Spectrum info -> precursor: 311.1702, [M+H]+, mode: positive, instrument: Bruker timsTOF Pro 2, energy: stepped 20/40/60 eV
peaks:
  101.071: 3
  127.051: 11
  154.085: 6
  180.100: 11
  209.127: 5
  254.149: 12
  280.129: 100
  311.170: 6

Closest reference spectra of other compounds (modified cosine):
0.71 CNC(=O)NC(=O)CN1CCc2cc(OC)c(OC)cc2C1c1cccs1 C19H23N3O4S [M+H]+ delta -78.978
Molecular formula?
C12H21F3N4O2
Precursor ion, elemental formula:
C12H22F3N4O2+
Enter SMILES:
N(C(=O)CN1CCN(CC(F)(F)F)CC1(C)C)C(=O)NC
